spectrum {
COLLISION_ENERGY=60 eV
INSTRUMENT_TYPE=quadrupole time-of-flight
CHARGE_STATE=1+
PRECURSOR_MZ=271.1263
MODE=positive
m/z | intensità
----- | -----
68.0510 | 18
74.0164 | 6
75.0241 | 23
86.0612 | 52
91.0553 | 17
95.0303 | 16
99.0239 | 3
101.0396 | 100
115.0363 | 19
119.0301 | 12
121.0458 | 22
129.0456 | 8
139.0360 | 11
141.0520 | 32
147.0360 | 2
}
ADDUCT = [M+H]+
NEUTRAL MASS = 270.1180
PRECURSOR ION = C13H17F2N2O2+
FORMULA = C13H16F2N2O2
SMILES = CC(NC(=O)C1CC(O)CN1)c1ccc(F)c(F)c1
